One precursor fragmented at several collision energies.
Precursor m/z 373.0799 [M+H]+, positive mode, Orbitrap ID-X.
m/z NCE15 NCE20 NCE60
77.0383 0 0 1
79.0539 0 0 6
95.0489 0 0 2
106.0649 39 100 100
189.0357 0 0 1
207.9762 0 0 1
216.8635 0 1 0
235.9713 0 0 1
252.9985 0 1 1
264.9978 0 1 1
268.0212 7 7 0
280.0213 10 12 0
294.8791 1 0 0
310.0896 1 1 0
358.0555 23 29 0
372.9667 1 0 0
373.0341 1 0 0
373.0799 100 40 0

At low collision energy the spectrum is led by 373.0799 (C17H17N4O2S2+); at high energy, 106.0649 (C7H8N+) takes over.
1. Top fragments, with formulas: 358.0555 C16H14N4O2S2+; 280.0213 C11H10N3O2S2+; 106.0649 C7H8N+
2. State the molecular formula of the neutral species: C17H16N4O2S2
3. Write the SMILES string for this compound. Cn1c2cc([S+](C)[O-])sc2c2cnn(Cc3cccc(N)c3)c(=O)c21
